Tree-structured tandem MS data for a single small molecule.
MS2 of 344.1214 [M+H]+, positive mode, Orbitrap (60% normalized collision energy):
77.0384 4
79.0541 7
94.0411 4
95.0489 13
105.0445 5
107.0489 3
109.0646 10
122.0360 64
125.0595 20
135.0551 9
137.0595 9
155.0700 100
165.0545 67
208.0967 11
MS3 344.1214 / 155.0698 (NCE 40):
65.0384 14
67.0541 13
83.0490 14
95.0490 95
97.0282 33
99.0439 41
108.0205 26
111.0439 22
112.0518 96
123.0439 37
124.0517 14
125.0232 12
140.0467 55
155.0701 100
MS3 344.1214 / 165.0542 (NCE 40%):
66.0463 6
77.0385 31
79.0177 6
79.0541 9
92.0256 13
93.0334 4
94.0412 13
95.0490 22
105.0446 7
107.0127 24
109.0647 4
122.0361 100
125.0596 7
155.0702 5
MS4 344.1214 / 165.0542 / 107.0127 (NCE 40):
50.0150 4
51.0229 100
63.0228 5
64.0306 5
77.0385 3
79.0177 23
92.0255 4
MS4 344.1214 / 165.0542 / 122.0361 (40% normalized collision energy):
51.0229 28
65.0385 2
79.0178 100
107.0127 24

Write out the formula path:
C15H17F3N3O3+, minus C6H8F3N3 gives C9H9O3+, minus C3H6O gives C6H3O2+
C15H17F3N3O3+, minus C6H8F3N3 gives C9H9O3+, minus C2H3O gives C7H6O2+
1. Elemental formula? C15H16F3N3O3
2. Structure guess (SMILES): COc1cc(OC)cc(C(=O)NCCn2ccc(C(F)(F)F)n2)c1
